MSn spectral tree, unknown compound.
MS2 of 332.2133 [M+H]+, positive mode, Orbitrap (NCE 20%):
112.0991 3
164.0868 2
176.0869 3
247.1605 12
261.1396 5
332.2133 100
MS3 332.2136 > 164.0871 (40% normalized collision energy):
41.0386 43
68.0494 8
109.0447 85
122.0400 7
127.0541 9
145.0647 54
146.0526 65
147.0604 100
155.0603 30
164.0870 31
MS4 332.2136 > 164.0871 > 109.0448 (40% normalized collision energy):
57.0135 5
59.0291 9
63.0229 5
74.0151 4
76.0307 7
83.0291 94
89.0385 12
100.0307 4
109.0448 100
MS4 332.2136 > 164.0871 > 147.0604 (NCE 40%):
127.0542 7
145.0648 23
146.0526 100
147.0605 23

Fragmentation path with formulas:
C19H27FN3O+ -(C9H16N2O)-> C10H11FN+ -(C3H5N)-> C7H6F+
C19H27FN3O+ -(C9H16N2O)-> C10H11FN+ -(H3N)-> C10H8F+
What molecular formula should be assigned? C19H26FN3O
SMILES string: C1C(N2CCCC2)CCN1C(C(=O)NC1CC1)c1ccc(F)cc1
